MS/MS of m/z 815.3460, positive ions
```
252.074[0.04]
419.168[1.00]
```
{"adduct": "[2M+Na]+", "formula": "C19H23F3N4O2", "groups": "methoxy; urea; benzene ring; pyrrolidine; pyrazole; trifluoromethyl", "smiles": "COc1ccc(Cn2ccc(NC(=O)N3CCC(C(F)(F)F)C3(C)C)n2)cc1", "name": "N-{1-[(4-methoxyphenyl)methyl]-1H-pyrazol-3-yl}-2,2-dimethyl-3-(trifluoromethyl)pyrrolidine-1-carboxamide", "instrument": "Bruker timsTOF Pro 2", "collision_energy": "40 eV", "ccs": "267.6"}
